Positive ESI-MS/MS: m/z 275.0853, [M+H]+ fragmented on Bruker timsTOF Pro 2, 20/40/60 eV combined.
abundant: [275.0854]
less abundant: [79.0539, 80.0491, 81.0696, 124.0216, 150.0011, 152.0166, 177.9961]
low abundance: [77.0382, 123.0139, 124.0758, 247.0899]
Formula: C14H14N2O2S
Smiles: O=C(c1cnc(-c2ccco2)s1)N1CC2CCC1C2
